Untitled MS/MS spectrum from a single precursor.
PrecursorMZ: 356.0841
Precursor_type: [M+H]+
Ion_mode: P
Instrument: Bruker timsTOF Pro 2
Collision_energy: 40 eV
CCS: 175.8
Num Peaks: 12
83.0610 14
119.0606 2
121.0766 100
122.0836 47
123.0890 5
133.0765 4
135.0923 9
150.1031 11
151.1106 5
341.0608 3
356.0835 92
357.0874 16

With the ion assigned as [M+H]+, the free molecule has mass 356.0841 - 1.0073 = 355.0768.
Got 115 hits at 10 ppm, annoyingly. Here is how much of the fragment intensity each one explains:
C12H13N5O8 +1.2 ppm, 93%
C13H17N5O3S2 -1.3 ppm, 93%
C15H18ClN3O3S +3.1 ppm, 90%
Both C15H18ClN3O3S and C12H13N5O8 annotate the same product ions, yet the formula is C15H18ClN3O3S (+3.1 ppm, RDBE 8).
Working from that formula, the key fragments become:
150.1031 C8H12N3+, loss of C7H7ClO3S
135.0923 C8H11N2+, loss of C7H8ClNO3S
133.0765 C8H9N2+, loss of C7H10ClNO3S
121.0766 C7H9N2+, loss of C8H10ClNO3S
83.0610 C4H7N2+, loss of C11H12ClNO3S
Fragment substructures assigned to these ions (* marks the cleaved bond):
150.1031 *NCC1CCn2ccnc2C1
135.0923 *CC1CCn2ccnc2C1
133.0765 *CC1CCn2ccnc2C1
121.0766 *C1CCn2ccnc2C1
Everything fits 2-chloro-N-({5H,6H,7H,8H-imidazo[1,2-a]pyridin-7-yl}methyl)-5-methoxybenzene-1-sulfonamide, C15H18ClN3O3S, SMILES c1c(OC)ccc(Cl)c1S(=O)(=O)NCC1CCn2ccnc2C1.
